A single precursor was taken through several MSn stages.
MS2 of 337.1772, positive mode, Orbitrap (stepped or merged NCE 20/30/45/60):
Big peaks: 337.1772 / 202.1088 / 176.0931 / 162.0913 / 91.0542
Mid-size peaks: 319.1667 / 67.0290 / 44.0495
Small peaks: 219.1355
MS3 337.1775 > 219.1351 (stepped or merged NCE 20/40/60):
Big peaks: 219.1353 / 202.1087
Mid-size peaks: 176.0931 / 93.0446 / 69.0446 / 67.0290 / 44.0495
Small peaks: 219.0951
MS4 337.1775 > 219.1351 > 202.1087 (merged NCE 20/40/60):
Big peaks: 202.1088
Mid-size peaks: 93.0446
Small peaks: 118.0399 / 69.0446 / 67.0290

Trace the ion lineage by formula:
C18H21N6O+ -(C8H6O)-> C10H15N6+ -(H3N)-> C10H12N5+
1. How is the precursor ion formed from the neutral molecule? [M+H]+
2. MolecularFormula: C18H20N6O
3. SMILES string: c1(CC(=O)NCCNc2cc(-n3cccn3)nc(C)n2)ccccc1
